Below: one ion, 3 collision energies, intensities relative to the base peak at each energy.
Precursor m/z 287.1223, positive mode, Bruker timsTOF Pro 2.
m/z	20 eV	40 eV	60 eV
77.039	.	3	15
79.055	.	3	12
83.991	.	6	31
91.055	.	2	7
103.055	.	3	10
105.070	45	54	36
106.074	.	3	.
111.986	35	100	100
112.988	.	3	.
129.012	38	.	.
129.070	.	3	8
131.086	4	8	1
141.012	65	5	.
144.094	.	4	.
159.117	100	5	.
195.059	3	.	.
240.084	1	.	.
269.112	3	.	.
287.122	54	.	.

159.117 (C12H15+) rules the low-energy spectrum, and 111.986 (C4H2NOS+) rules the high-energy one.
- Give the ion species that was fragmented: [M+H]+
- Assign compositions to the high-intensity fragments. 159.117 C12H15+; 141.012 C5H5N2OS+; 129.012 C4H5N2OS+; 111.986 C4H2NOS+; 105.070 C8H9+; 83.991 C3H2NS+; 79.055 C6H7+; 77.039 C6H5+
- Candidate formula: C16H18N2OS
- Compound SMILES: C1CCN(C(=O)c2cscn2)C1Cc1ccc(C)cc1
